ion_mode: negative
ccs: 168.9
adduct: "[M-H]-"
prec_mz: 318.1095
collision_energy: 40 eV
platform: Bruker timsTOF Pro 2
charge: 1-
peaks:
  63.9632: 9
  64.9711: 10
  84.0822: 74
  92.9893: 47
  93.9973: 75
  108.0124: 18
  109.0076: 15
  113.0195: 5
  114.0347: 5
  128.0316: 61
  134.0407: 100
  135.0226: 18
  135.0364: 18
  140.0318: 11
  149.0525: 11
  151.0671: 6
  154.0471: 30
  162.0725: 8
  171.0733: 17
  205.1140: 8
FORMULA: C13H19F2N3O2S
GROUPS: aniline nitrogen; sulfonamide; benzene ring; aryl fluoride
SMILES: CNS(=O)(=O)N1CCN(c2ccc(F)cc2F)CCC1C
